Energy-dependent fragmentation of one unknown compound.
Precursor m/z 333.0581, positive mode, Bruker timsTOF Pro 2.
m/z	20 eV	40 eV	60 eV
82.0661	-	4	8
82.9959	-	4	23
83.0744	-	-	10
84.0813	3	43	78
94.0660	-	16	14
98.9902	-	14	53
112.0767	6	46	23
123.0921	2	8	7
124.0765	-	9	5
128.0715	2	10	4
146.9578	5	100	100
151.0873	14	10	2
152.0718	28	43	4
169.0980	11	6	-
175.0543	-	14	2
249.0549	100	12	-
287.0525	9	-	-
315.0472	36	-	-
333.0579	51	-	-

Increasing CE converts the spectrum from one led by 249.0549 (C8H13N2O5S+) to one led by 146.9578 (C4H3O2S2+).
ADDUCT	[M+H]+
FORMULA	C12H16N2O5S2
SMILES	O=C(O)C1CCCN(C(=O)CNS(=O)(=O)c2cccs2)C1
